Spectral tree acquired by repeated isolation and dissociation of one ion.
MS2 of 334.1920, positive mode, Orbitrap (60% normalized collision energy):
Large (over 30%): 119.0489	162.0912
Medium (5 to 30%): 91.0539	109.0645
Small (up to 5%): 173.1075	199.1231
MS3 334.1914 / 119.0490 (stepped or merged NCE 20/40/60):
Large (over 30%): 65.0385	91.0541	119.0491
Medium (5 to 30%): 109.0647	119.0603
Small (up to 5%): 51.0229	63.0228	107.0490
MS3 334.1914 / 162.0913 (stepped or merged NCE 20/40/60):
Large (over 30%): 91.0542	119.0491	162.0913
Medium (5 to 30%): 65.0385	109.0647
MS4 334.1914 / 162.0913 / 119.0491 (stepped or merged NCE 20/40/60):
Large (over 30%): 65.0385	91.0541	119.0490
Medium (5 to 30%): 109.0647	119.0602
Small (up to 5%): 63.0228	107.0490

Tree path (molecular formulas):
C21H24N3O+, minus C13H17N3 gives C8H7O+
C21H24N3O+, minus C11H12N2 gives C10H12NO+, minus C2H5N gives C8H7O+
{"adduct": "[M+H]+", "formula": "C21H23N3O", "smiles": "c1cccc(-c2c(C)nn(CCNC(=O)c3ccccc3C)c2C)c1"}
